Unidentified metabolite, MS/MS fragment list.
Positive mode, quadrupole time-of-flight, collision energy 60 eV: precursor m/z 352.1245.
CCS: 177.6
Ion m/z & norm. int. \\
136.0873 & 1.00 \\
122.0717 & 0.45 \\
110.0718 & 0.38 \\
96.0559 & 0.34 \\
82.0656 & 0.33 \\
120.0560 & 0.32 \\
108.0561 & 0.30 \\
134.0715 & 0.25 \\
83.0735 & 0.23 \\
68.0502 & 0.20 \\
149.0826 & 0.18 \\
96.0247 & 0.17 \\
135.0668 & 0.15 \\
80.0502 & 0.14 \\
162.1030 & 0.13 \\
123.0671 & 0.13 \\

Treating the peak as [M+H]+ leaves a neutral of 352.1245 - 1.0073 = 351.1172 Da.
Formula: C15H18FN5O2S, +2.0 ppm, RDBE 9 (one of 79 candidates at 10 ppm).
So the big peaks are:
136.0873 C7H10N3+, loss of C8H9FN2O2S
122.0717 C6H8N3+, loss of C9H11FN2O2S
110.0718 C5H8N3+, loss of C10H11FN2O2S
96.0559 C4H6N3+, loss of C11H13FN2O2S
82.0656 C5H8N+, loss of C10H11FN4O2S
Candidate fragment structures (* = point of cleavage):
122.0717 *C(*)c1nncn1C1CC1
110.0718 *c1nncn1C1CC1
82.0656 *C1CCCN(*)C1
Record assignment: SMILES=O=S(=O)(c1cncc(F)c1)N1CCCC(c2nncn2C2CC2)C1; formula=C15H18FN5O2S
